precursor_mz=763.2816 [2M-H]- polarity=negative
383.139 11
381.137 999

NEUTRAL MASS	382.1441
FORMULA	C20H19FN4O3
INSTRUMENT	Bruker timsTOF Pro 2
COLLISION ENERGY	20 eV
CCS	256.7
